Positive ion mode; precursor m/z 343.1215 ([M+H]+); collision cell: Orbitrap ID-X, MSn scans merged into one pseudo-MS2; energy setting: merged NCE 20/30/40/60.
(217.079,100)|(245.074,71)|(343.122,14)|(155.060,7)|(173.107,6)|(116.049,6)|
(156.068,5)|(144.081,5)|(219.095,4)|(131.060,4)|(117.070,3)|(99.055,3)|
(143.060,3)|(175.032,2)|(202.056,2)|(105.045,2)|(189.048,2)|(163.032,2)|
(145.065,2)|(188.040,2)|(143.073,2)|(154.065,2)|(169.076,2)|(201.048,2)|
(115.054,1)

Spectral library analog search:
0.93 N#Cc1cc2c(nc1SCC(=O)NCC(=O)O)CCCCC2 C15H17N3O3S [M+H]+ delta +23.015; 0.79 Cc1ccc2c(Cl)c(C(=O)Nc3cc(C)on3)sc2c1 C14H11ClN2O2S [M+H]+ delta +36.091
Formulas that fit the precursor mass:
C16H20ClFN2O3 (-1.2 ppm), C17H18N4O2S (-2.4 ppm), C17H24ClO3P (-2.7 ppm), C17H15FN4O3 (+4.1 ppm), C9H16F6N4O3 (+4.6 ppm); 38 CHNOPSFCl formulas within 5 ppm
Molecular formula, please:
C17H18N4O2S
What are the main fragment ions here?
245.074 C13H13N2OS+; 217.079 C12H13N2S+; 173.107 C11H13N2+; 156.068 C10H8N2+; 155.060 C10H7N2+
What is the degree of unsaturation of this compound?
11
functional_groups:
amide, nitrile, thioether, pyridine
Enter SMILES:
Cc1cc(NC(=O)CSc2nc3c(cc2C#N)CCCCC3)no1
Identity:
2-[(3-cyano-6,7,8,9-tetrahydro-5H-cyclohepta[b]pyridin-2-yl)sulfanyl]-N-(5-methyl-1,2-oxazol-3-yl)acetamide
